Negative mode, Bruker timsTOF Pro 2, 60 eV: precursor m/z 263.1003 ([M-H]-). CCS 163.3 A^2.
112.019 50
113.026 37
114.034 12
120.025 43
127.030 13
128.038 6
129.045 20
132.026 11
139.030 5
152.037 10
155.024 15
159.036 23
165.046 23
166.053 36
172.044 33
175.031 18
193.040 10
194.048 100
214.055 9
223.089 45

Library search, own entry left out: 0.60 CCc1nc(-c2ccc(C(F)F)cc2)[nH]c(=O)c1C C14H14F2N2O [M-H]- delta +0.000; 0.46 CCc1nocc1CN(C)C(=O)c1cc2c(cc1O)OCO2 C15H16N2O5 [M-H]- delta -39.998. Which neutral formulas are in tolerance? C14H14F2N2O (+0.6 ppm), C9H20N4OS2 (-1.0 ppm), C16H18ClF (-2.0 ppm), C9H14F6N2 (+5.5 ppm); 19 CHNOPSFCl formulas within 10 ppm. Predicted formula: C14H14F2N2O. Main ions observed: 223.089 C14H11N2O-; 194.048 C12H6N2O-; 172.044 C10H5FN2-; 166.053 C11H6N2-; 165.046 C11H5N2-. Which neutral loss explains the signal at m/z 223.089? F2H2. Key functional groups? benzene ring; pyrimidine. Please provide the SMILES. CCCc1cc(=O)[nH]c(-c2ccc(C(F)F)cc2)n1. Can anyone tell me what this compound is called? 2-[4-(difluoromethyl)phenyl]-6-propyl-3,4-dihydropyrimidin-4-one.
